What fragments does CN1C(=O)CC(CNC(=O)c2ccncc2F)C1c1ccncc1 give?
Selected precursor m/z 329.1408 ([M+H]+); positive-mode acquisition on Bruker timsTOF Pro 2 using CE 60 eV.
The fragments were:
80.050:100[C5H6N+] 96.025:26[C5H3FN+] 105.045:11 110.060:20[C6H8NO+] 117.058:12 118.066:11 124.020:31[C6H3FNO+] 130.066:20[C9H8N+]
CCS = 183.8
